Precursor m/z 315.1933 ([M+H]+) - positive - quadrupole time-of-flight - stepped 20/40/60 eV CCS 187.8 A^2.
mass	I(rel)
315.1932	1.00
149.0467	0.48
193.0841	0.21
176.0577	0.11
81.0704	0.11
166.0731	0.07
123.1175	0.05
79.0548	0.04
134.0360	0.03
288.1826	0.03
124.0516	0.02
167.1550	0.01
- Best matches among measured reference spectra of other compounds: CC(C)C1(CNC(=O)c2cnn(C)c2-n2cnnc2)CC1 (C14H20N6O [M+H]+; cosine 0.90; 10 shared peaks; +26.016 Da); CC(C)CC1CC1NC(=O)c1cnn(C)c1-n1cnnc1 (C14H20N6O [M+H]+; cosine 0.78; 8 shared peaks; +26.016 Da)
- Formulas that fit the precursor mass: C16H22N6O (+1.6 ppm), C20H26O3 (-6.9 ppm), C18H31ClS (+8.0 ppm), C10H27ClN6O3 (+8.6 ppm); 23 CHNOPSFCl formulas within 10 ppm
- Formula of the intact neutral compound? C16H22N6O
- Which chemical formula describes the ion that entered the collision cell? C16H23N6O+
- What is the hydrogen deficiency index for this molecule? 9
- Best-matching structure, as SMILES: Cn1ncc(C(=O)NC2CCCC(C3CC3)C2)c1-n1cnnc1
- Known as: rac-N-[(1R,3S)-3-cyclopropylcyclohexyl]-1-methyl-5-(4H-1,2,4-triazol-4-yl)-1H-pyrazole-4-carboxamide
